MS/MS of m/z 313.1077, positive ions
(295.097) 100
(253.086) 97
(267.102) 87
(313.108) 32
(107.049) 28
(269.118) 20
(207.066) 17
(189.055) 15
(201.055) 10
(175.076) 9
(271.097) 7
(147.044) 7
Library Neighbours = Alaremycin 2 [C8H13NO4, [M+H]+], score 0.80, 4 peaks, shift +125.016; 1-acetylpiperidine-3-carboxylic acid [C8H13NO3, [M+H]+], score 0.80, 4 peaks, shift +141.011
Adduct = [M+H]+
Candidate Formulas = C18H16O5 (+2.1 ppm), C19H12N4O (-2.2 ppm), C10H20N2O7S (+4.2 ppm), C16H21FOS2 (-4.4 ppm); 25 CHNOPSFCl formulas within 5 ppm
Formula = C18H16O5
Fragments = 295.097 C18H15O4+, 269.118 C17H17O3+, 267.102 C17H15O3+, 253.086 C16H13O3+, 207.066 C11H11O4+, 201.055 C12H9O3+, 189.055 C11H9O3+, 107.049 C7H7O+
Smiles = COc1ccc(C2=CC(=O)OC2Cc2ccc(O)cc2)c(O)c1
Name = Puerol B
Instrument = Orbitrap ID-X
Collision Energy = NCE 20
